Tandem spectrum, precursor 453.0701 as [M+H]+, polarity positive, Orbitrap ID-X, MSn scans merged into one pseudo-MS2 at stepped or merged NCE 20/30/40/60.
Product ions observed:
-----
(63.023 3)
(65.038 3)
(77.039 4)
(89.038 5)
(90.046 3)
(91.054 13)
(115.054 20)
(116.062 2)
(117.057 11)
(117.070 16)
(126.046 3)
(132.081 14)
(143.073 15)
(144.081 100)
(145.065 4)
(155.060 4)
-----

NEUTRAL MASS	452.0631
PRECURSOR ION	C20H22ClN2O4S2+
FRAGMENTS	144.081 C10H10N+, 143.073 C10H9N+, 132.081 C9H10N+, 117.057 C8H7N+, 115.054 C9H7+, 77.039 C6H5+
DIAGNOSTIC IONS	77.039 = phenyl
FORMULA	C20H21ClN2O4S2
RDBE	11
GROUPS	sulfone, secondary amine, benzene ring, indole, aryl chloride
SMILES	c1(S(=O)(=O)C2CS(=O)(=O)CC2NCCc2c[nH]c3ccccc23)ccc(Cl)cc1
